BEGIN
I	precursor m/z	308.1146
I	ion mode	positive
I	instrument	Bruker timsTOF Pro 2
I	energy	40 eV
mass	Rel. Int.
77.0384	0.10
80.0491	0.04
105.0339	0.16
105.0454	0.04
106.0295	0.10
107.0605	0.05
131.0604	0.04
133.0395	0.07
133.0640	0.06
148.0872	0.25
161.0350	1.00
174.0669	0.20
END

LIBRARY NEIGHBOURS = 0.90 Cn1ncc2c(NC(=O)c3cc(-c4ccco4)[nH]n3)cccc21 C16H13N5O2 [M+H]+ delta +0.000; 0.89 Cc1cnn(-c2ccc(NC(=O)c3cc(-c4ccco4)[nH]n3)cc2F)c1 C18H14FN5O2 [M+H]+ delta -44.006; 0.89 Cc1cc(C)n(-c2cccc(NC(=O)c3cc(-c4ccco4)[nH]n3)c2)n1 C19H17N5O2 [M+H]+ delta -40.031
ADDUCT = [M+H]+
CANDIDATE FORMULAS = C8H15ClFN9O (+0.4 ppm), C13H22FNO2S2 (-0.9 ppm), C16H13N5O2 (+1.3 ppm), C11H19FN3O4P (-7.8 ppm); 40 CHNOPSFCl formulas within 10 ppm
FORMULA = C16H13N5O2
FRAGMENTS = 174.0669 C9H8N3O+; 161.0350 C8H5N2O2+; 148.0872 C8H10N3+; 133.0395 C7H5N2O+; 131.0604 C8H7N2+; 107.0605 C6H7N2+; 105.0454 C6H5N2+; 77.0384 C6H5+
DIAGNOSTIC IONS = 77.0384 = phenyl
RDBE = 13
GROUPS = amide; benzene ring; furan; pyrazole
SMILES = o1cccc1-c1cc(C(=O)Nc2ccc3cnn(C)c3c2)n[nH]1
